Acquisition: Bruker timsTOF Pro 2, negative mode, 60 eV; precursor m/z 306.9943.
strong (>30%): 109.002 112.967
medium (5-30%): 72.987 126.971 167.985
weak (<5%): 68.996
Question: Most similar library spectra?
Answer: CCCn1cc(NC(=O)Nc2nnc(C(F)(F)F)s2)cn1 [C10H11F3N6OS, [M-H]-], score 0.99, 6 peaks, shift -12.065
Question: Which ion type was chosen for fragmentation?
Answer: [M-H]-
Question: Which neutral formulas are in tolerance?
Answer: C8H10Cl2N6OS (+0.6 ppm), C9H7F3N4OS2 (+0.8 ppm), C12H6F2N4S2 (+4.5 ppm), C7H7F3O10 (+7.9 ppm); 85 CHNOPSFCl formulas within 10 ppm
Question: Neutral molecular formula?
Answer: C9H7F3N4OS2
Question: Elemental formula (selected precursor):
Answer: C9H6F3N4OS2-
Question: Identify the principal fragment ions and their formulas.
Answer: 167.985 C3HF3N3S-, 68.996 CF3-
Question: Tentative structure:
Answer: O=C(NCc1cccs1)Nc1nnc(C(F)(F)F)s1
